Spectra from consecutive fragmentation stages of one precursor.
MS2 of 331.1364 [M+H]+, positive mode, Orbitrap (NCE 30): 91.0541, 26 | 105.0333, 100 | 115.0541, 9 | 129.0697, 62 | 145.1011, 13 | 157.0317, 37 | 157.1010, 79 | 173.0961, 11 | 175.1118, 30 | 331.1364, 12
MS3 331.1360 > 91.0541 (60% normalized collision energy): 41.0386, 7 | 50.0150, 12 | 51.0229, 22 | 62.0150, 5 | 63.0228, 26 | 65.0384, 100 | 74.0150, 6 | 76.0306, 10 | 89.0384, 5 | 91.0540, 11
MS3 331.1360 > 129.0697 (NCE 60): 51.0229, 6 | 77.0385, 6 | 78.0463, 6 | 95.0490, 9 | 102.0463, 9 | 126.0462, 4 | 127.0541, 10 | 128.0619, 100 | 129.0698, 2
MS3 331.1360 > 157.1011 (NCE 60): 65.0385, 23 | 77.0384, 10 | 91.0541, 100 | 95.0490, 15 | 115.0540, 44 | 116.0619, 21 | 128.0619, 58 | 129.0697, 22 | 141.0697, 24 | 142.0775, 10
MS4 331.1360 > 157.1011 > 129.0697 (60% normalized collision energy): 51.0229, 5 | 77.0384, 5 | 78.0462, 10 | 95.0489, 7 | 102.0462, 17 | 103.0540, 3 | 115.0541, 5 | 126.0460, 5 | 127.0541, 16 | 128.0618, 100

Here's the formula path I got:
C19H23O3S+ -(C12H16O3S)-> C7H7+
C19H23O3S+ -(C9H14O3S)-> C10H9+
C19H23O3S+ -(C7H10O3S)-> C12H13+ -(C2H4)-> C10H9+
Elemental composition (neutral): C19H22O3S
Structure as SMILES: C(CCC(=O)c1ccccc1)CCS(=O)(=O)c1ccc(C)cc1
Substance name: 6-[(4-methylphenyl)sulfonyl]-1-phenyl-1-hexanone
